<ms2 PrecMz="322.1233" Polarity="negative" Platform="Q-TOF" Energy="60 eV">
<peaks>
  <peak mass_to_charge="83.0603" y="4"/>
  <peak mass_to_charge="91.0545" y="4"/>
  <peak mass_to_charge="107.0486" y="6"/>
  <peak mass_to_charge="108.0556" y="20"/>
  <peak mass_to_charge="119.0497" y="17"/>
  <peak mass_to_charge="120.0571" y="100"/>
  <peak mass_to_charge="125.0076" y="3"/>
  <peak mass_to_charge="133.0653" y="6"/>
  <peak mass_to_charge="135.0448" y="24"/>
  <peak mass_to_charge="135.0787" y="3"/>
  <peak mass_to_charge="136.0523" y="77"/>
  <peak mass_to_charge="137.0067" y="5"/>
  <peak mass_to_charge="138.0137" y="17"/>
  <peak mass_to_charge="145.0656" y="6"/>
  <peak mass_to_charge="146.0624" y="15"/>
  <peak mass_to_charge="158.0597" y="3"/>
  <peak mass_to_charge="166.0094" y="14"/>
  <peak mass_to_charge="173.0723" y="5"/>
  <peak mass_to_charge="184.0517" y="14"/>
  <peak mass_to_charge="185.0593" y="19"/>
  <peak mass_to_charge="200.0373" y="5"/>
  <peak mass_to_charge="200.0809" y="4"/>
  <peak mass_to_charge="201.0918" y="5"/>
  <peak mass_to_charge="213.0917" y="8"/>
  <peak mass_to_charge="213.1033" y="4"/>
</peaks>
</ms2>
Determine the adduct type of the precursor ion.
[M-H]-
Determine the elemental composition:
C15H21N3O3S
Any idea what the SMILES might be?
COc1ccc(S(=O)(=O)Nc2ccnn2C(C)C)c(C)c1C
